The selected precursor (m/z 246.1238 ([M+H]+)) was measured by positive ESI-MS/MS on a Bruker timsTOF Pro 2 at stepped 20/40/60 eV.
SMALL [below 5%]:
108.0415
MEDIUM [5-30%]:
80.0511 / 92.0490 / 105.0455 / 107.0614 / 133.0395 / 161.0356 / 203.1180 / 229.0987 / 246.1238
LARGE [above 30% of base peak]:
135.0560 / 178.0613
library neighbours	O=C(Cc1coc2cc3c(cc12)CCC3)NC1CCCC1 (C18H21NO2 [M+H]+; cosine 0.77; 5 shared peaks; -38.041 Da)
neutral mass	245.1164
formula	C13H15N3O2
groups	amide, benzene ring, imidazole
name	1-cyclopentyl-2-oxo-2,3-dihydro-1H-1,3-benzodiazole-5-carboxamide
smiles	NC(=O)c1ccc2c(c1)[nH]c(=O)n2C1CCCC1
